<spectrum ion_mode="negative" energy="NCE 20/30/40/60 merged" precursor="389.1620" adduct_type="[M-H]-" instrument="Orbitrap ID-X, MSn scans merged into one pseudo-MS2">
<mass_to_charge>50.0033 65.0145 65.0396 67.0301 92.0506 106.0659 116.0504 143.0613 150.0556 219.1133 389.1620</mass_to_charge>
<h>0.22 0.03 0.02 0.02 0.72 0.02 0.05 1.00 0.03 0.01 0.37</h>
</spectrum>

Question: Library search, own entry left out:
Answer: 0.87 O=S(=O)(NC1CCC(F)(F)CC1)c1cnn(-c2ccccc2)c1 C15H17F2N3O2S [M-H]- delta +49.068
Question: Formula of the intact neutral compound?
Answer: C22H22N4O3
Question: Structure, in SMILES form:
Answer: Cc1c(NC(=O)c2cnn(-c3ccccc3)c2)cccc1C(=O)N1CCOCC1
